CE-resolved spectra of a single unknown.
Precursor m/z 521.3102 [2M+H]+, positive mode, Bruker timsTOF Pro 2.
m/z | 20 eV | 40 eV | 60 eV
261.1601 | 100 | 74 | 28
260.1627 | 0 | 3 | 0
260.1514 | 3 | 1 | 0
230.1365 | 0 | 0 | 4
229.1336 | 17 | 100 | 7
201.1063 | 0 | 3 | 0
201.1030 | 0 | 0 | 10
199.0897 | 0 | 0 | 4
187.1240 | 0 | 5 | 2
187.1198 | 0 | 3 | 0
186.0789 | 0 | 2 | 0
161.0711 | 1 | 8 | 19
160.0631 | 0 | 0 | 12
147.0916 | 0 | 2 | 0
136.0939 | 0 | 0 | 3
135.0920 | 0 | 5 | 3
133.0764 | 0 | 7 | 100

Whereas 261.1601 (C15H21N2O2+) is the most intense fragment under gentle conditions, 133.0764 (C8H9N2+) prevails under harsh ones.
1. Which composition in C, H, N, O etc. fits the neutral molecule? C15H20N2O2
2. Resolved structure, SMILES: C1(CC(=O)Nc2ccc3c(c2)CCN3)(OC)CCC1
3. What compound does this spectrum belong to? N-(2,3-dihydro-1H-indol-5-yl)-2-(1-methoxycyclobutyl)acetamide
